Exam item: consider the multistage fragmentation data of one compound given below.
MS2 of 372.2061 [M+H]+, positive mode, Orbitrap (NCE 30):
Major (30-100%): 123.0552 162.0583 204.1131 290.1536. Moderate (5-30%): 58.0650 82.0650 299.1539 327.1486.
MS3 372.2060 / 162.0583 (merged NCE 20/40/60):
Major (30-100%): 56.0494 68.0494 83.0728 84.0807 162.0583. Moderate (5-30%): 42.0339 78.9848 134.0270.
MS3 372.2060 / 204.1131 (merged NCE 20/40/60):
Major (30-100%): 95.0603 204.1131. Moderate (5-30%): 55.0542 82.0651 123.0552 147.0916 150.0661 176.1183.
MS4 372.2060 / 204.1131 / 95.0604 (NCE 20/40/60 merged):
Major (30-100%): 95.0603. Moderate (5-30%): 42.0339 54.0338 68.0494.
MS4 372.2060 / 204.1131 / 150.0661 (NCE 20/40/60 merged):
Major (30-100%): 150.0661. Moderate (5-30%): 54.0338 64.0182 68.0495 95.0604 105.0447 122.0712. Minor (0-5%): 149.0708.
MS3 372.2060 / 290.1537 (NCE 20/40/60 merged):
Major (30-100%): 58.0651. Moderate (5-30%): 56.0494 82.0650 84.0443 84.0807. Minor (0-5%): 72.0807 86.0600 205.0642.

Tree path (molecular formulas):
C16H30N5O3S+, minus C10H18N4O gives C6H12NO2S+
C16H30N5O3S+, minus C5H16N2O2S gives C11H14N3O+, minus C6H7NO gives C5H7N2+
C16H30N5O3S+, minus C5H16N2O2S gives C11H14N3O+, minus C4H6 gives C7H8N3O+
C16H30N5O3S+, minus C4H6N2 gives C12H24N3O3S+
Which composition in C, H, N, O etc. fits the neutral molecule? C16H29N5O3S. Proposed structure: CS(=O)(=O)N(CC)C1CCN(C(=O)C(c2cncn2C)N(C)C)CC1.
